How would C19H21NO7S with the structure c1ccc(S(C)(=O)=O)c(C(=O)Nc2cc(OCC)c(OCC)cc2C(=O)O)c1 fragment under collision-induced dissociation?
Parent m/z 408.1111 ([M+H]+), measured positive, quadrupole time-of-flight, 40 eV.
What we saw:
151.0220 2
152.0344 3
180.0661 9 C9H10NO3+
183.0115 100 C8H7O3S+
185.0084 6
208.0973 7 C11H14NO3+
283.0835 2
334.0384 4 C15H12NO6S+
362.0698 9 C17H16NO6S+
390.1012 10 C19H20NO6S+
CCS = 197.1
